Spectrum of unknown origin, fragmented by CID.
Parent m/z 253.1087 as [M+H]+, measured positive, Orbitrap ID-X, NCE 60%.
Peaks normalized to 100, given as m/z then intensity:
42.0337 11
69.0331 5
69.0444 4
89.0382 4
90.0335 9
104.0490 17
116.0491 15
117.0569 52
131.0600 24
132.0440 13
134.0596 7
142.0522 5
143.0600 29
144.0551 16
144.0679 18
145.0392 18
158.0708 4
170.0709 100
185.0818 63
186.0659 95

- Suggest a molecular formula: C14H12N4O
- Give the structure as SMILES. c1cc(-c2noc(C3CC3)n2)cc(-n2ccnc2)c1
